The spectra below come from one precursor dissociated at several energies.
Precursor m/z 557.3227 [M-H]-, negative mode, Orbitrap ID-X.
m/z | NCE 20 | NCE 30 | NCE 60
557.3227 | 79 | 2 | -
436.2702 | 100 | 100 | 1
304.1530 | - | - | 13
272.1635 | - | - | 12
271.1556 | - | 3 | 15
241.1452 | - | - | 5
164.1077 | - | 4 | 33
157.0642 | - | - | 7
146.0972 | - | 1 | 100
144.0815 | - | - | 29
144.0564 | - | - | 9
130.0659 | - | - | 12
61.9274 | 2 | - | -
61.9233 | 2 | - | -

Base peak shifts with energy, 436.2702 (C25H34N5O2-) first, then 146.0972 (C10H12N-) at the top of the ramp.
FRAGMENTS: 436.2702 C25H34N5O2-, 271.1556 C15H19N4O-, 164.1077 C10H14NO-, 146.0972 C10H12N-, 144.0815 C10H10N-, 130.0659 C9H8N-
FORMULA: C32H42N6O3
SMILES: Cc1ccc(CCCO)c(NCc2ccc3nc(NCCCN4CCOCC4)n(Cc4nc(C)ccc4O)c3c2)c1
